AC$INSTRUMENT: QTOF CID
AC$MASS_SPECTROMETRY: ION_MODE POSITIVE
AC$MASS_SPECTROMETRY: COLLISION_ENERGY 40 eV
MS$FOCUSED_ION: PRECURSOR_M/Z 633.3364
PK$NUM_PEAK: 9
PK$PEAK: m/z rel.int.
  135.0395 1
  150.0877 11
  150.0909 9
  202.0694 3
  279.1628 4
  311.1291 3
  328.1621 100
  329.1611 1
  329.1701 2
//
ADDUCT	[2M+Na]+
FORMULA	C16H23N3O3
GROUPS	alcohol, urea, pyridine, pyrrolidine
NAME	rac-(3aR,6S,6aS)-N-(5-ethoxy-6-methylpyridin-2-yl)-6-hydroxy-octahydrocyclopenta[b]pyrrole-1-carboxamide
SMILES	O(CC)c1ccc(NC(=O)N2CCC3CCC(O)C32)nc1C
